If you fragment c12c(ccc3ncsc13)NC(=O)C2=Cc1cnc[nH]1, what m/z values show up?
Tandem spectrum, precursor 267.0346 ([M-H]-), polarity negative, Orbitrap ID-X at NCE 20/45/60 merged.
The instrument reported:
- over 30%: 267.0336 [C13H7N4OS-]
- 5 to 30%: 41.9981 [CNO-]
- up to 5%: 67.0297 [C3H3N2-] / 233.0460 / 224.0279 [C12H6N3S-] / 206.0591
